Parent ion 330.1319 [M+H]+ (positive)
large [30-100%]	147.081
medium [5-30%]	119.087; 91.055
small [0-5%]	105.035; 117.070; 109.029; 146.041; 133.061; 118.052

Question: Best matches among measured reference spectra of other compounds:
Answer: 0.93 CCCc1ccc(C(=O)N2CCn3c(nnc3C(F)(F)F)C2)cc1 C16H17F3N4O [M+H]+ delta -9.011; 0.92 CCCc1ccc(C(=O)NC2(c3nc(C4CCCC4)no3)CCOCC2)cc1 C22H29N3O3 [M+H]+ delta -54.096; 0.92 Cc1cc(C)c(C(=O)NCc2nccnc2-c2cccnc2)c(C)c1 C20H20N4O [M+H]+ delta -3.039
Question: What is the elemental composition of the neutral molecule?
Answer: C16H18F3NO3
Question: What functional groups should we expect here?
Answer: carboxylic acid; amide; benzene ring; pyrrolidine; trifluoromethyl
Question: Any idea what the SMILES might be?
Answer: CC(C)c1ccc(C(=O)N2CCC(C(=O)O)(C(F)(F)F)C2)cc1
Question: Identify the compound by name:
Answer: 1-[4-(propan-2-yl)benzoyl]-3-(trifluoromethyl)pyrrolidine-3-carboxylic acid
Question: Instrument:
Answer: Bruker timsTOF Pro 2
Question: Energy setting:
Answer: 40 eV
Question: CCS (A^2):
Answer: 174.6
